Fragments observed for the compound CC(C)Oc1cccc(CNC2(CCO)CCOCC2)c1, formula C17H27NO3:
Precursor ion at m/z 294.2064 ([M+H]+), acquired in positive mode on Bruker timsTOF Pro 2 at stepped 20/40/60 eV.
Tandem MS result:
294.2072 29 C17H28NO3+
166.1237 28 C10H16NO+
149.0971 100 C10H13O+
138.1037 5
128.0629 2
107.0499 71 C7H7O+
99.0815 5 C6H11O+
93.0707 14 C7H9+
91.0550 10 C7H7+
81.0702 18 C6H9+
79.0544 15 C6H7+
77.0389 27 C6H5+
CCS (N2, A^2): 176.4
